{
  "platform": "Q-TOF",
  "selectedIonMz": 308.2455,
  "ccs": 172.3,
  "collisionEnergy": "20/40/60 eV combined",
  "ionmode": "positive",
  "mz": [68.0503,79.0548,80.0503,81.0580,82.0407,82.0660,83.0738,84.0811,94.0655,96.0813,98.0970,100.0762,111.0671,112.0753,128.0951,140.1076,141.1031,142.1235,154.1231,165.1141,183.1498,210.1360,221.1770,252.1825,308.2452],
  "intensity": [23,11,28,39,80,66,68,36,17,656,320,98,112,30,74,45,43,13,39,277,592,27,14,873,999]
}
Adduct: [M+H]+
Precursor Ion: C16H30N5O+
Formula: C16H29N5O
Groups: tertiary amine, morpholine, pyrrolidine
Smiles: CC1CN(Cc2ncnn2C(C)(C)C)CC1N1CCOCC1
